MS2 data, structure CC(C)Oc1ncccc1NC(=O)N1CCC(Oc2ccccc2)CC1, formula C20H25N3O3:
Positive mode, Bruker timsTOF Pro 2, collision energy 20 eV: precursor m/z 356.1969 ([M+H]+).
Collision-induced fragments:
84.0817 4 C5H10N+
137.0351 34 C6H5N2O2+
178.1233 100 C11H16NO+
204.1029 19 C12H14NO2+
314.1511 11 C17H20N3O3+
Ion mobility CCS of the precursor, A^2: 195.4
